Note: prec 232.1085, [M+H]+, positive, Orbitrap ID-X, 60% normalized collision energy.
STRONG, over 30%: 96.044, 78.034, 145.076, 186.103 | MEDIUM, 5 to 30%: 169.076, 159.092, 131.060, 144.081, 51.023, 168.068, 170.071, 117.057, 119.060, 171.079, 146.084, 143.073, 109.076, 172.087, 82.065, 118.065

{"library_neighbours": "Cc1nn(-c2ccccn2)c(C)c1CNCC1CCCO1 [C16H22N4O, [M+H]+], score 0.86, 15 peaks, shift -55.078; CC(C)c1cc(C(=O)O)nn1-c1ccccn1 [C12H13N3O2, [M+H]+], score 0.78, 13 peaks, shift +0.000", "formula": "C12H13N3O2", "fragments": "186.103 C11H12N3+, 170.071 C10H8N3+, 169.076 C11H9N2+, 168.068 C11H8N2+, 78.034 C5H4N+", "neutral_losses": "CH2O2 (formic acid (or H2O + CO)) to 186.103", "smiles": "Cc1nn(-c2ccccn2)c(C)c1CC(=O)O"}
